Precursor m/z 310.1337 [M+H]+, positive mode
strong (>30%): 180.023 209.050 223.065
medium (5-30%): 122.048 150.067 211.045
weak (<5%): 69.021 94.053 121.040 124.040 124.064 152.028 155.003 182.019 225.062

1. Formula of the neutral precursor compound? C13H19N5O2S
2. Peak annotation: 223.065 C9H11N4OS+; 209.050 C8H9N4OS+; 180.023 C7H6N3OS+
3. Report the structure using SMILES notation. CCCCN(CC(N)=O)c1nn2c(=O)cc(CC)nc2s1
4. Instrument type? Bruker timsTOF Pro 2
5. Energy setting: 40 eV
6. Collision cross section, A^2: 172.6
